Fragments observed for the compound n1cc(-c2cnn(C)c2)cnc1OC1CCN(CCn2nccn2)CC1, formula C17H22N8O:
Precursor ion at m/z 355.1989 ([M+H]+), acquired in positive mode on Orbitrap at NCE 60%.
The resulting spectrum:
STRONG (> 30 %) at m/z 110.096.
MEDIUM (5–30 %) at m/z 179.129, 177.077, 125.082, 82.065, 81.070, 56.049, 55.054.
